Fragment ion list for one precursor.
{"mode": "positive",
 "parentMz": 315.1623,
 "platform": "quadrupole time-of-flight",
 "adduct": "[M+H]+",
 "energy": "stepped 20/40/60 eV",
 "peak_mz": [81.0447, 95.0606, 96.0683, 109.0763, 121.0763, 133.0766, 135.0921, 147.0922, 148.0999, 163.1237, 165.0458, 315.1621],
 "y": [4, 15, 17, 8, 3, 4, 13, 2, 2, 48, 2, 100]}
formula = C17H19FN4O
smiles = Cn1ccnc1CC1CCN(c2nc3cc(F)ccc3o2)CC1
